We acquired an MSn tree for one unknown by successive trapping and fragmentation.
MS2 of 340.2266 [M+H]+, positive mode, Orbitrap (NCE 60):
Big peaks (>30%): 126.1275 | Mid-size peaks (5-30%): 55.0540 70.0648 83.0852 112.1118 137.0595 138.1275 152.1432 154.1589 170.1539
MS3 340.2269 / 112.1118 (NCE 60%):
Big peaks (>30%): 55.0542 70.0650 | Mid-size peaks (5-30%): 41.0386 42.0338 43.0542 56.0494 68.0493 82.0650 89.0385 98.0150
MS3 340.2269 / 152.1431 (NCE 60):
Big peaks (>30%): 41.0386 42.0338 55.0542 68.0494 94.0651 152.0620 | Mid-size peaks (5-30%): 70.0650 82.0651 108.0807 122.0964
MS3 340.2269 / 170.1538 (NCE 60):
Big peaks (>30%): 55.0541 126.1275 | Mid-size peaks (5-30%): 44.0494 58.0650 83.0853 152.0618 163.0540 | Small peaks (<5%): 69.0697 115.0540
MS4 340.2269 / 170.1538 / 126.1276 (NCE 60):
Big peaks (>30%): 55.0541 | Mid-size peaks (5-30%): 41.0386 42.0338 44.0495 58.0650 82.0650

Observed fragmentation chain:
C22H30NO2+, minus C15H16O2 gives C7H14N+
C22H30NO2+, minus C12H12O2 gives C10H18N+
C22H30NO2+, minus C12H10O gives C10H20NO+, minus C2H4O gives C8H16N+
1. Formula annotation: C22H29NO2
2. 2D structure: CC1CC(C)CN(CC(O)COc2ccc(-c3ccccc3)cc2)C1
